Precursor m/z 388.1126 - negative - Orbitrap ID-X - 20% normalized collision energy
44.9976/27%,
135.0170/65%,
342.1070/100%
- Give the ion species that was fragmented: [M+HCOO]-
- Formulas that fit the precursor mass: C15H16F3N3O3 (+0.1 ppm), C10H22FN5O3S2 (-1.2 ppm), C16H20F2NO3P (-1.4 ppm), C10H19F6N3OS (-2.6 ppm); 39 CHNOPSFCl formulas within 5 ppm
- Empirical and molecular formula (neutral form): C15H16F3N3O3
- Calculated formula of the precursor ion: C16H17F3N3O5-
- What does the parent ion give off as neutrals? CH2O2 (formic acid from the adduct) to 342.1070
- Which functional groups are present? amide; methoxy; benzene ring; pyrazole; trifluoromethyl
- In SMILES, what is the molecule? COc1cc(OC)cc(C(=O)NCCn2ccc(C(F)(F)F)n2)c1
